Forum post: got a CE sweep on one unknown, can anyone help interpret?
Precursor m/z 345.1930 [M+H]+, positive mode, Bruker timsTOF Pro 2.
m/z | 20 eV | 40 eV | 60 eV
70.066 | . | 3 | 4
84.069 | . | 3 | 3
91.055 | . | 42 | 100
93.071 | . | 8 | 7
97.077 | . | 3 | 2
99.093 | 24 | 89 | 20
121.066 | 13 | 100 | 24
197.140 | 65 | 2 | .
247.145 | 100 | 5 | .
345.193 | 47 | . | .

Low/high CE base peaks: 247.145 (C14H19N2O2+) / 91.055 (C7H7+).
{"fragments": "247.145 C14H19N2O2+; 197.140 C9H17N4O+; 121.066 C8H9O+; 99.093 C5H11N2+; 91.055 C7H7+", "formula": "C18H24N4O3", "smiles": "C1CN(Cc2noc(CC)n2)CCN1C(=O)Cc1ccccc1OC"}
